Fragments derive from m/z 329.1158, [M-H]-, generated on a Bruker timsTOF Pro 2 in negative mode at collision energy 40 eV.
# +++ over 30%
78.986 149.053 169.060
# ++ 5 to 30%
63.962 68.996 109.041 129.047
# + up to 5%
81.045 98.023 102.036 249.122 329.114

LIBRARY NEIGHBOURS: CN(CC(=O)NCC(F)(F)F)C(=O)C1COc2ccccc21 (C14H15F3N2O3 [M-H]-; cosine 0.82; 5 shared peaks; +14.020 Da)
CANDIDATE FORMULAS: C12H21F3N2O3S (+1.8 ppm), C9H23ClN6O3S (-3.1 ppm), C16H19N4O2P (-4.5 ppm), C14H20ClFN4O2 (-8.5 ppm), C18H19FN2OS (+8.7 ppm); 62 CHNOPSFCl formulas within 10 ppm
FORMULA: C12H21F3N2O3S
FRAGMENTS: 169.060 C5H8F3N2O-, 149.053 C5H7F2N2O-, 129.047 C5H6FN2O-, 78.986 CH3O2S-, 68.996 CF3-, 63.962 O2S-
SMILES: CN(CC(=O)NCC(F)(F)F)C1CCCCC1S(C)(=O)=O
